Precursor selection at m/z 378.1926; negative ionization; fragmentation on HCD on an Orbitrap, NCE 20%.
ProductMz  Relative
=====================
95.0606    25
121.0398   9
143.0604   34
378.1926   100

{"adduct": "[M-H]-", "formula": "C21H25N5O2", "precursor_ion": "C21H24N5O2-", "rdbe": "12", "smiles": "Cc1cc(CC(=O)NC2CC(Cn3ccnc3-c3ccccc3)CC2O)n[nH]1"}
